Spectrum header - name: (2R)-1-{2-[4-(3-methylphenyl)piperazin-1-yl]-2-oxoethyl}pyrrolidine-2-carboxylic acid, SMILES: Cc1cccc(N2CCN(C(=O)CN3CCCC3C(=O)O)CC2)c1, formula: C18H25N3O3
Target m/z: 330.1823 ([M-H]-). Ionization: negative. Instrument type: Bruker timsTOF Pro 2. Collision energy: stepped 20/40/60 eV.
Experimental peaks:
110.061/9|126.056/85|154.051/27|330.183/100
Ion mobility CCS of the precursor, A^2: 188.4
